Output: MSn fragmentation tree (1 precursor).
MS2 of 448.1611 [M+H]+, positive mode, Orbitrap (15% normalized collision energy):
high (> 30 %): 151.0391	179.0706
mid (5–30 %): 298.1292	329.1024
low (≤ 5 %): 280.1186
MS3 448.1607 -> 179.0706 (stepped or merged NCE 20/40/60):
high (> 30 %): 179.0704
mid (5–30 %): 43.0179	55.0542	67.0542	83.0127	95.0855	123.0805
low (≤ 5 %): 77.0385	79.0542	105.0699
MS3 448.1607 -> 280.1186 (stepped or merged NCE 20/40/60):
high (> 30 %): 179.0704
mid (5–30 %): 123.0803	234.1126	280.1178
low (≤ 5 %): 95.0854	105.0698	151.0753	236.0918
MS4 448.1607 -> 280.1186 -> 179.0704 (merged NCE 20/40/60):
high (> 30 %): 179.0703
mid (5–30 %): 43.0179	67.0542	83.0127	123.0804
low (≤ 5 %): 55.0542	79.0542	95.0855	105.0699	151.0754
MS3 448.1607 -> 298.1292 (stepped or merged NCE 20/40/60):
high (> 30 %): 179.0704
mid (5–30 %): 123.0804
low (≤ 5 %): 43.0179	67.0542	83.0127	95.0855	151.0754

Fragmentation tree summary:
C22H26NO9+ -(C12H15NO6)-> C10H11O3+
{"formula": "C22H25NO9", "class": "Depsides and depsidones", "smiles": "Cc1cc(OC(=O)c2c(C)c(C)c(O)c(C)c2O)cc(O)c1C(=O)NC(C(=O)O)C(C)O"}
